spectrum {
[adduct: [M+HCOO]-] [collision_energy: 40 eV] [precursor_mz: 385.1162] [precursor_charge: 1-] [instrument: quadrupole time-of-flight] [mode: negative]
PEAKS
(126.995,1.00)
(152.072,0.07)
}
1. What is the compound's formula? C16H21ClN2O4
2. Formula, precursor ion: C17H22ClN2O6-
3. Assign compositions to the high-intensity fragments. 152.072 C8H10NO2-; 126.995 C6H4ClO-
4. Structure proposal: NC(=O)CC1(O)CCCN(C(=O)CCOc2ccccc2Cl)C1
